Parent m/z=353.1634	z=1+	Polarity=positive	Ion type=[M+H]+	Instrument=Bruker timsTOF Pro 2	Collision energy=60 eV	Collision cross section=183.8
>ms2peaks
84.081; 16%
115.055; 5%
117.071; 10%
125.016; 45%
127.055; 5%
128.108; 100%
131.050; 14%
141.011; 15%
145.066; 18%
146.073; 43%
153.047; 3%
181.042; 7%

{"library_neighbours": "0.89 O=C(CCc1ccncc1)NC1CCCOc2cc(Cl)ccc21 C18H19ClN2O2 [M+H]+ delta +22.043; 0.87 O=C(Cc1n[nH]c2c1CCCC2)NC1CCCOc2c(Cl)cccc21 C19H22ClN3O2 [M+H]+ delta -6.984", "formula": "C18H25ClN2O3", "fragments": "181.042 C10H10ClO+, 145.066 C10H9O+, 141.011 C7H6ClO+, 131.050 C9H7O+, 128.108 C7H14NO+, 125.016 C7H6Cl+, 117.071 C9H9+, 84.081 C5H10N+", "smiles": "CC(C)(C(=O)NC1CCCOc2cc(Cl)ccc21)N1CCOCC1", "name": "N-(8-chloro-2,3,4,5-tetrahydro-1-benzoxepin-5-yl)-2-methyl-2-(morpholin-4-yl)propanamide"}
